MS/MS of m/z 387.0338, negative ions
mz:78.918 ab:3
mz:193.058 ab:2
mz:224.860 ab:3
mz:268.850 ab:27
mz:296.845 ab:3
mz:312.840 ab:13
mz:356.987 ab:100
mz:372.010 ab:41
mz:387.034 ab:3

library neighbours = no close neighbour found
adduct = [M-H]-
neutral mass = 388.0423
formula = C18H17BrN2O3
fragments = 372.010 C17H13BrN2O3-, 356.987 C16H10BrN2O3-
neutral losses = CH3 (a methyl radical) to 372.010
rdbe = 11
smiles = c1cnc2ccc(Br)cc2c1Nc1cc(OC)c(OC)c(OC)c1
name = SGC-GAK-1
instrument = Orbitrap ID-X
collision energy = NCE 30%
